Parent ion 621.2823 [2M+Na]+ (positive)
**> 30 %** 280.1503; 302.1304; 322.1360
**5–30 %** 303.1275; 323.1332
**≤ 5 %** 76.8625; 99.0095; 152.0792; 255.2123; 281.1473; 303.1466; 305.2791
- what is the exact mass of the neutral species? 299.1468
- Elemental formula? C14H22FN3OS
- Looking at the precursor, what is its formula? C28H44F2N6NaO2S2+
- Present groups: urea; pyrrolidine; thiazole
- Can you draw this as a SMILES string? CC(C)(C)c1nc(CNC(=O)N2CCCC2CF)cs1
- MS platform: Bruker timsTOF Pro 2
- CE: 60 eV
- CCS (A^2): 241.6
